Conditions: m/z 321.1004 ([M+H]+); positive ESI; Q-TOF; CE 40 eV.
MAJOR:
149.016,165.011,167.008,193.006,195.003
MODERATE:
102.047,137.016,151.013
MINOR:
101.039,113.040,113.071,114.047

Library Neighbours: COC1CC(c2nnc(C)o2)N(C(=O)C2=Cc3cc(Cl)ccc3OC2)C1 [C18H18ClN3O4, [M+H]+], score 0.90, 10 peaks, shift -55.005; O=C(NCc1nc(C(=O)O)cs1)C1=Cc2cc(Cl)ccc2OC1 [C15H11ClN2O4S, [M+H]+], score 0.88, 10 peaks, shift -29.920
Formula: C16H17ClN2O3
Precursor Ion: C16H18ClN2O3+
Smiles: CC(=O)N1CCN(C(=O)C2=Cc3cc(Cl)ccc3OC2)CC1
Name: 1-[4-(6-chloro-2H-chromene-3-carbonyl)piperazin-1-yl]ethan-1-one
